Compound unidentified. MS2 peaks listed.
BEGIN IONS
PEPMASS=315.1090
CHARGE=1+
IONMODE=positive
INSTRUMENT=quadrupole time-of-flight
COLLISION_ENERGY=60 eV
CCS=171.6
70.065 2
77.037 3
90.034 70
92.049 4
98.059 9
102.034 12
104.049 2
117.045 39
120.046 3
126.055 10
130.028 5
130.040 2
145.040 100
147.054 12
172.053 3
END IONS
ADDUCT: [M+H]+
PRECURSOR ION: C15H15N4O4+
FRAGMENTS: 145.040 C8H5N2O+, 117.045 C7H5N2+, 90.034 C6H4N+
DIAGNOSTIC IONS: 77.037 = phenyl, 70.065 = pyrrolinium (proline/pyrrolidine immonium)
FORMULA: C15H14N4O4
SMILES: O=C(NCCN1C(=O)CCC1=O)c1nc2ccccc2c(=O)[nH]1
